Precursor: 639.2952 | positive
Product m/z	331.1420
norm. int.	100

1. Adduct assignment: [2M+Na]+
2. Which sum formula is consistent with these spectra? C19H20N2O2
3. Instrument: Bruker timsTOF Pro 2
4. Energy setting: 40 eV
5. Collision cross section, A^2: 255.2
